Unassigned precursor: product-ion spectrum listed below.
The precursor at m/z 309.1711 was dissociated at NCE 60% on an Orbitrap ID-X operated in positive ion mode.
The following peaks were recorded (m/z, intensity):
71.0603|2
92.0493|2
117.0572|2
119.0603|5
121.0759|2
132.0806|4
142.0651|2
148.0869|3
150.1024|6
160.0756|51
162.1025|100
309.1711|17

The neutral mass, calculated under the [M+H]+ assumption, is 309.1711 - 1.0073 = 308.1638 Da.
11 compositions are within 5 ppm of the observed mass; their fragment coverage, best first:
C18H20N4O +0.4 ppm, 100%
C15H21FN4O2 -3.3 ppm, 100%
C8H18F2N10O +1.7 ppm, 95%
C13H20F4N4 +4.6 ppm, 8%
C10H22ClFN8 -0.6 ppm, 2%
Tie-break: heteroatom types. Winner C18H20N4O (+0.4 ppm, RDBE 11); runner-up C15H21FN4O2 needs more element kinds.
Sub-formulas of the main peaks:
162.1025 C9H12N3+, loss of C9H9NO
160.0756 C10H10NO+, loss of C8H11N3
150.1024 C8H12N3+, loss of C10H9NO
132.0806 C9H10N+, loss of C9H11N3O
119.0603 C7H7N2+, loss of C11H14N2O
For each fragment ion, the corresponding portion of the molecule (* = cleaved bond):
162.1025 *CN(C*)c1ncnc2c1CCC2
119.0603 *c1ncnc2c1CCC2
These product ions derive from O=c1cccc2n1CC1CC2CN(c2ncnc3c2CCC3)C1, molecular formula C18H20N4O.
